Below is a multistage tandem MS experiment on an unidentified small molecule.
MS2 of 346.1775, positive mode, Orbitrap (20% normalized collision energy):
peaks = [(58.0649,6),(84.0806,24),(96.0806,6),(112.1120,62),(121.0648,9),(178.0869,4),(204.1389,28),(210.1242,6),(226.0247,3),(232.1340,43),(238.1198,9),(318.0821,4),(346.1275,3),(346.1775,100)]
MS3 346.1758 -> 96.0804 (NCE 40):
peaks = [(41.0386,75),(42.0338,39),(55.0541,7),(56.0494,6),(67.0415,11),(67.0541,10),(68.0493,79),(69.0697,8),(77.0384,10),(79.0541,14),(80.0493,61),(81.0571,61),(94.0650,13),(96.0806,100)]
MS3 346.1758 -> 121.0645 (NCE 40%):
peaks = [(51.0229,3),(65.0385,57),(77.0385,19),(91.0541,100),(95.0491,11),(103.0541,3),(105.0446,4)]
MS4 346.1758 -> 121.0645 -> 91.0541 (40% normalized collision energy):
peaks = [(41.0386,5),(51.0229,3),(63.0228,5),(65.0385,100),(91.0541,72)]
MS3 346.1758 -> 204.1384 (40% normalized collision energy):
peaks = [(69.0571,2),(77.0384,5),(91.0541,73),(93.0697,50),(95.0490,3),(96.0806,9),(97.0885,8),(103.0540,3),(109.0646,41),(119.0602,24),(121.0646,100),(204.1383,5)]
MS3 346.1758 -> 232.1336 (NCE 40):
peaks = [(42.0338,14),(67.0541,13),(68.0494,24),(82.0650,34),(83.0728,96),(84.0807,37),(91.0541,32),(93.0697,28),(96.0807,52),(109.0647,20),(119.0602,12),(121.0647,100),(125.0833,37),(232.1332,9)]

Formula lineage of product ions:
C18H24N3O4+ -(C12H14N2O4)-> C6H10N+
C18H24N3O4+ -(C10H15N3O3)-> C8H9O+ -(CH2O)-> C7H7+
C18H24N3O4+ -(C5H6N2O3)-> C13H18NO+
C18H24N3O4+ -(C4H6N2O2)-> C14H18NO2+
- How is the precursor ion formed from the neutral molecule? [M+H]+
- Molecular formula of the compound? C18H23N3O4
- Please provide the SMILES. Cc1cccc(OCC(=O)N2CCCC(OCc3nc(C)no3)C2)c1
- Name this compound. 1-{3-[(3-METHYL-1,2,4-OXADIAZOL-5-YL)METHOXY]PIPERIDIN-1-YL}-2-(3-METHYLPHENOXY)ETHAN-1-ONE
